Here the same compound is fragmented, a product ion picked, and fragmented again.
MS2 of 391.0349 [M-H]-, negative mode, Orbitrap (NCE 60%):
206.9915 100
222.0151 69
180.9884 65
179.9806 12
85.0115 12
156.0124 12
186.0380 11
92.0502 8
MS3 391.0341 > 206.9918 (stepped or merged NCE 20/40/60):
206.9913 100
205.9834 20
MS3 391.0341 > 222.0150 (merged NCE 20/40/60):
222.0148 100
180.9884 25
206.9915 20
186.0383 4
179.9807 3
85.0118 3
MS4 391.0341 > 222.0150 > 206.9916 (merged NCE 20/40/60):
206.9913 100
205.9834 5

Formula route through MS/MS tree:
C18H16ClN2O2S2- -(C7H7NO2S)-> C11H9ClNS- -(CH3)-> C10H6ClNS-
Question: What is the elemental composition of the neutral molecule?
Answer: C18H17ClN2O2S2
Question: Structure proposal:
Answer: Cc1nc(-c2ccc(Cl)cc2)sc1CCNS(=O)(=O)c1ccccc1
